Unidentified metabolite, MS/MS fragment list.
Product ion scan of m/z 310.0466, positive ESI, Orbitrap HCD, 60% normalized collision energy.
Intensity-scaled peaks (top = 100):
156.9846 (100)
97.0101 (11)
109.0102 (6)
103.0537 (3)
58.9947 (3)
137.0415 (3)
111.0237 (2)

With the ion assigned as [M+H]+, the free molecule has mass 310.0466 - 1.0073 = 309.0393.
33 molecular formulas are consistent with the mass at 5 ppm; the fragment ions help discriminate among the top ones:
C15H13ClFNOS +0.9 ppm, 100%
C14H13FNO2PS +1.5 ppm, 100%
C11H14F2NO3PS -2.2 ppm, 100%
C12H14ClF2NO2S -2.8 ppm, 100%
C18H12ClNS +4.6 ppm, 98%
Both C15H13ClFNOS and C14H13FNO2PS annotate the same product ions, yet the formula is C15H13ClFNOS (+0.9 ppm, RDBE 9).
What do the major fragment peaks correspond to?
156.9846 C7H3ClFO+, loss of C8H11NS
109.0102 C6H5S+, loss of C9H9ClFNO
97.0101 C5H5S+, loss of C10H9ClFNO
Candidate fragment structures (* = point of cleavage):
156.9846 *C(=O)c1ccc(F)cc1Cl
Compound: O=C(NCC1(c2ccsc2)CC1)c1ccc(F)cc1Cl; Formula: C15H13ClFNOS
